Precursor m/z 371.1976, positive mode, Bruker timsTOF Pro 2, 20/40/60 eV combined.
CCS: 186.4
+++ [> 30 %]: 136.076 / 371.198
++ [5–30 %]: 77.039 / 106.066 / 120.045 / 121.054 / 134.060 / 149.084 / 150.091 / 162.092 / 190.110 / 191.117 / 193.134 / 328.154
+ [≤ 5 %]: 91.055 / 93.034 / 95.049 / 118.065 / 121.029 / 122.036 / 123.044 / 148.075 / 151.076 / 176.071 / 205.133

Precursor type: [M+H]+
Formula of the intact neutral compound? C21H26N2O4
Suggested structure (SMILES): CCOc1ccccc1OCC(=O)N1CCN(c2ccccc2OC)CC1
